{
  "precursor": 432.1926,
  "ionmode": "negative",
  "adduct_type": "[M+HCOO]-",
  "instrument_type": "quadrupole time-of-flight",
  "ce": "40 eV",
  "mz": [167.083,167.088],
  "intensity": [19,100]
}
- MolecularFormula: C24H25N3O2
- Which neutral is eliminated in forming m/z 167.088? C12H15N3O4
- Structure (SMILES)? O=C(Cc1ccc(-c2ccccc2)cc1)NCc1cccnc1N1CCOCC1
